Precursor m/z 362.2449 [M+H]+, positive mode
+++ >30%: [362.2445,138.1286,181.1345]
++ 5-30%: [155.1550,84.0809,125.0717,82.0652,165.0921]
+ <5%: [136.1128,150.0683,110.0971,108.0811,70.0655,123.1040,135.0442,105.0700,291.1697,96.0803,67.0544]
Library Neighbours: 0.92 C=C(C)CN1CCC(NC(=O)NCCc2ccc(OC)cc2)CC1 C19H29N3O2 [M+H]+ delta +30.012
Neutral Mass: 361.2365
Formula: C20H31N3O3
Fragments: 181.1345 C10H17N2O+, 155.1550 C9H19N2+, 138.1286 C9H16N+, 125.0717 C6H9N2O+, 84.0809 C5H10N+
Smiles: C=C(C)CN1CCC(NC(=O)NCCc2ccc(OC)c(OC)c2)CC1
Instrument: Bruker timsTOF Pro 2
Collision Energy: 20/40/60 eV combined
Ccs: 181.8
